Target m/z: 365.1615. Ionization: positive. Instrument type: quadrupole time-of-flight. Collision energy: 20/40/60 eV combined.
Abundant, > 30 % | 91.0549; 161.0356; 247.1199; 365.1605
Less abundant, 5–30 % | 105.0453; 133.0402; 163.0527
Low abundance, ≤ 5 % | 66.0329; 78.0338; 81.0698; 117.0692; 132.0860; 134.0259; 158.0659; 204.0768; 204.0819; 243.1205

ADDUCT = [M+H]+
FORMULA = C20H20N4O3
SMILES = Cc1noc2ncc(C(=O)N3CCN(C(=O)Cc4ccccc4)CC3)cc12
